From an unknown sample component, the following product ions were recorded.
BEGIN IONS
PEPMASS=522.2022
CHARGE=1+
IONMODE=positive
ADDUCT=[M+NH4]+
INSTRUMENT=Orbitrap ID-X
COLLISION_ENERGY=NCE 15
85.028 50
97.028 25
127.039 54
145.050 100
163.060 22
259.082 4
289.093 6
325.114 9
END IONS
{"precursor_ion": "C18H36NO16+", "formula": "C18H32O16", "class": "Carbohydrates and carbohydrate conjugates", "groups": "alcohol; glycoside", "smiles": "OCC1OC(OC2C(O)C(CO)OC2(CO)OC2OC(CO)C(O)C(O)C2O)C(O)C(O)C1O", "name": "Melezitose"}
